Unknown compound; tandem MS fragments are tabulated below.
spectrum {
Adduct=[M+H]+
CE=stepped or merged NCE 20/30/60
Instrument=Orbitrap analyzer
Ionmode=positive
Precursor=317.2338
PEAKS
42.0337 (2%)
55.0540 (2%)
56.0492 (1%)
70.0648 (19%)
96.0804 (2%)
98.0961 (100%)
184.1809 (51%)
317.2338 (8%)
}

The [M+H]+ assignment implies a neutral mass of 317.2338 - 1.0073 = 316.2265 Da.
With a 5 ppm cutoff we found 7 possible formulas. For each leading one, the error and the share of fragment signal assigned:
C18H28N4O +0.7 ppm, 100%
C18H36S2 +2.2 ppm, 1%
C15H29FN4O2 -2.9 ppm, 100%
C16H33N2O2P -4.6 ppm, 71%
Equal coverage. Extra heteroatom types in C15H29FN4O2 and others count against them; C18H28N4O stands (+0.7 ppm, RDBE 7).
Proposed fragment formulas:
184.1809 C10H22N3+, loss of C8H7NO
98.0961 C6H12N+, loss of C12H17N3O
70.0648 C4H8N+, loss of C14H21N3O
Bond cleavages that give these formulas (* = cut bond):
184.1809 *N1CCN(C2CCCN(C)C2)CC1
98.0961 *C1CCCN(C)C1
All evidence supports C18H28N4O with the connectivity CN1CCCC(N2CCN(C(=O)NCc3ccccc3)CC2)C1.
